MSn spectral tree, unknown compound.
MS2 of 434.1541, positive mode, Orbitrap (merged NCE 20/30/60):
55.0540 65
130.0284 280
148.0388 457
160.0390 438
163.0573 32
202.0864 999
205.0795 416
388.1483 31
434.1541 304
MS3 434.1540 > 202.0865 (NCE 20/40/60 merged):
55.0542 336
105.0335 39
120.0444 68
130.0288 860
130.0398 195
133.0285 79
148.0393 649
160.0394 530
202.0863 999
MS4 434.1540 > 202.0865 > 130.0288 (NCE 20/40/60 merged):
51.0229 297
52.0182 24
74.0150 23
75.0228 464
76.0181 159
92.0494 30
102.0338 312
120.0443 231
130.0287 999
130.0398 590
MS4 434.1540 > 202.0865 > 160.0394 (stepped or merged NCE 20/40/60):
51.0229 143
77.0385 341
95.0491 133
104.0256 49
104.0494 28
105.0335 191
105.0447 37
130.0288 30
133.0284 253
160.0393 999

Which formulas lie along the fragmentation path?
C24H24N3O3S+ -(C12H12N2OS)-> C12H12NO2+ -(C4H8O)-> C8H4NO+
C24H24N3O3S+ -(C12H12N2OS)-> C12H12NO2+ -(C3H6)-> C9H6NO2+
1. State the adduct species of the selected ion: [M+H]+
2. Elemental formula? C24H23N3O3S
3. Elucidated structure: Cc1ccc(-c2nc(NC(=O)C(C(C)C)N3C(=O)c4ccccc4C3=O)sc2C)cc1
